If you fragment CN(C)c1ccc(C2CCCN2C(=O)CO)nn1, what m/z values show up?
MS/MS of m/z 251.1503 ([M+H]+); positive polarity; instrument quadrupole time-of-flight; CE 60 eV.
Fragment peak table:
>30%: 77.0398 / 91.0555 / 106.0669 / 117.0580 [C8H7N+] / 118.0533 [C7H6N2+] / 118.0652 [C8H8N+] / 119.0615 [C7H7N2+] / 131.0621 [C8H7N2+] / 132.0691 [C8H8N2+] / 132.0815 / 146.0718 [C8H8N3+] / 160.0875 [C9H10N3+]
5-30%: 92.0506 [C6H6N+] / 93.0587 [C6H7N+] / 104.0502 [C7H6N+] / 161.0949
